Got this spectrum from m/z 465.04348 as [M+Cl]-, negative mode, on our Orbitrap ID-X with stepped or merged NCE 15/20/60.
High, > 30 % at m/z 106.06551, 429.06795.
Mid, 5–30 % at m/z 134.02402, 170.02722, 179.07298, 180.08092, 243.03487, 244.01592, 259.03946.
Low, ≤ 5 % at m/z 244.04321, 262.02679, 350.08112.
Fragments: 429.06795 C21H18ClN2O4S-, 180.08092 C13H10N-, 106.06551 C7H8N-
Neutral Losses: ClH (hydrogen chloride) to 429.06795
Formula: C21H19ClN2O4S
Rdbe: 13
Smiles: COc1ccc(NC(=O)c2ccc(Cl)c(S(=O)(=O)Nc3cccc(C)c3)c2)cc1
Name: 4-chloro-N-(4-methoxyphenyl)-3-(3-toluidinosulfonyl)benzamide
